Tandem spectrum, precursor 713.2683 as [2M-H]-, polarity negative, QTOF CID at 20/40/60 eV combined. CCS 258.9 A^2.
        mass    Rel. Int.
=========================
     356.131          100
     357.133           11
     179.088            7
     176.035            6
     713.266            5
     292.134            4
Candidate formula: C20H20FNO4. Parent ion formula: C40H39F2N2O8-. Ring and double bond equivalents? 11. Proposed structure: O=C(O)c1cccc(CNC(=O)C2(c3cccc(F)c3)CCOCC2)c1.
